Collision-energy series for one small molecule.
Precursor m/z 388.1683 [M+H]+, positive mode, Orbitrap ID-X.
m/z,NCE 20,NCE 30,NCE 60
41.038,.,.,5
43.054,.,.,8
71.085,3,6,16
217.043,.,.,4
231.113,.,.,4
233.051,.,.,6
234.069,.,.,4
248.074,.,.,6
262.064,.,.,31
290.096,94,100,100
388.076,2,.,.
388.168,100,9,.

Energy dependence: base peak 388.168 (C20H26N3O3S+) at low CE -> 290.096 (C14H16N3O2S+) at high CE.
fragments: 290.096 C14H16N3O2S+; 262.064 C12H12N3O2S+; 71.085 C5H11+
formula: C20H25N3O3S
smiles: CCC(CC)C(=O)Nc1nc(-c2ccc3c(c2)N(CC)C(=O)CO3)c(C)s1
